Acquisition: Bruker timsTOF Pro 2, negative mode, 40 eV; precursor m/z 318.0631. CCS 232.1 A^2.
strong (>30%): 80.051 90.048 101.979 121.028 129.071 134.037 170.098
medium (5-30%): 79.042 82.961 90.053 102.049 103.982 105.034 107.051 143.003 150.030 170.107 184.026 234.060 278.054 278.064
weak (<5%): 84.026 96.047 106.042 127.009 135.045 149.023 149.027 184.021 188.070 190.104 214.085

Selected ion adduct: [M-H]-. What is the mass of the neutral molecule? 319.0690. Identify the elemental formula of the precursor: C13H14F2NO4S-. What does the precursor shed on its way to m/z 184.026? C8H6O2. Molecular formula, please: C13H15F2NO4S. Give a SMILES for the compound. CC1(NS(=O)(=O)Cc2ccc(C(=O)O)cc2)CC(F)(F)C1.
